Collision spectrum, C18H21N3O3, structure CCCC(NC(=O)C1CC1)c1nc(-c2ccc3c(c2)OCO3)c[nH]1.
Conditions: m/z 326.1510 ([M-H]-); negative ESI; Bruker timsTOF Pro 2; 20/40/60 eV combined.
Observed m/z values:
84.0462  81 <C4H6NO->
118.0297  2
184.0645  5 <C11H8N2O->
197.0727  14 <C12H9N2O->
198.0798  9 <C12H10N2O->
212.0956  12 <C13H12N2O->
213.1031  15 <C13H13N2O->
241.0986  61 <C14H13N2O2->
326.1516  100 <C18H20N3O3->
Collision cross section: 188.0
